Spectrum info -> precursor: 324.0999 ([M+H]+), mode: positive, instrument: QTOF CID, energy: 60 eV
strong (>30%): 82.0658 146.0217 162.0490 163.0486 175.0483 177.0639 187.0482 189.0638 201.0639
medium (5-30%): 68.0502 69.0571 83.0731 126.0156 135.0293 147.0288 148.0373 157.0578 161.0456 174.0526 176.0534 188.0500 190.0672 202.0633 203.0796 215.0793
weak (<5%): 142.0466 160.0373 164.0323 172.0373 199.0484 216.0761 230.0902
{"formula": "C12H16F3N3O2S", "smiles": "CS(=O)(=O)N1CCCN(c2ccc(C(F)(F)F)cn2)CC1"}
